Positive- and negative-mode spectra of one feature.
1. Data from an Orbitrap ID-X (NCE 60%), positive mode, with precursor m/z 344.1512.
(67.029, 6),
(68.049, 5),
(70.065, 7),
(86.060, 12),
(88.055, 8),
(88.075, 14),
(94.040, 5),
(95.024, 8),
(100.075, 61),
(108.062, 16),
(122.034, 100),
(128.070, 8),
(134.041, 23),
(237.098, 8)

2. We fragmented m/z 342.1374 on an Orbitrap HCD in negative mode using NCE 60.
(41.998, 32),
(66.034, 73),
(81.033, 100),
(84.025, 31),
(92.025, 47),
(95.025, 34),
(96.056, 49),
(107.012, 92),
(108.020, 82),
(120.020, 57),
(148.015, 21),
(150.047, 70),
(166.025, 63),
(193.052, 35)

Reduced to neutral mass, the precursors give 343.1439 from 344.1512 as [M+H]+; 343.1447 from 342.1374 as [M-H]-.
- Deduce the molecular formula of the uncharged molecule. C14H19F2N5O3
- Fragment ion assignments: from the [M-H]- precursor, 120.020 C5H2N3O-; 108.020 C4H2N3O-; 107.012 C4HN3O-; 81.033 C3H3N3-; 66.034 C4H4N-
- What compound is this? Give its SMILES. O=C(Cn1cc(NC(=O)N2CCC(F)(F)C2)cn1)N1CCOCC1
